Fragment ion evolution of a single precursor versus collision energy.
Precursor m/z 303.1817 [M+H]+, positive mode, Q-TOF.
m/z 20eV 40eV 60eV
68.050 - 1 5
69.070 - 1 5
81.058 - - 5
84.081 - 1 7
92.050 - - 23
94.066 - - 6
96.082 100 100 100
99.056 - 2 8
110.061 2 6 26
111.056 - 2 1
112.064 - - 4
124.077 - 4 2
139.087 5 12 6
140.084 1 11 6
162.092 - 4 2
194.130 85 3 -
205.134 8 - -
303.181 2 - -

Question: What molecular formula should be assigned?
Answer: C16H22N4O2
Question: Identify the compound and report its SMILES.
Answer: CCc1nnc(CN2CCC(Oc3cccc(C)n3)CC2)o1
